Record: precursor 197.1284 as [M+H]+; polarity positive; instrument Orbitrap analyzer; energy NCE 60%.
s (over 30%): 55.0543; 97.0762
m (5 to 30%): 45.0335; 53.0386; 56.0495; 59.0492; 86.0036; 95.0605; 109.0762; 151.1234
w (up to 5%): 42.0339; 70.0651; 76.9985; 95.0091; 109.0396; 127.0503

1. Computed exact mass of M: 196.1212
2. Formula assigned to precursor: C10H17N2O2+
3. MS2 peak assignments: 151.1234 C9H15N2+; 97.0762 C5H9N2+; 95.0605 C5H7N2+; 59.0492 C3H7O+; 55.0543 C4H7+
4. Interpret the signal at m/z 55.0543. C4H7+
5. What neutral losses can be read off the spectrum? CH2O2 (formic acid (or H2O + CO)) to 151.1234
6. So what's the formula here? C10H16N2O2
7. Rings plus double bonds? 4
8. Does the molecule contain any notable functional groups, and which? carboxylic acid; pyrazole
9. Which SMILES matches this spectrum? Cc1cc(C)n(C(C(=O)O)C(C)C)n1
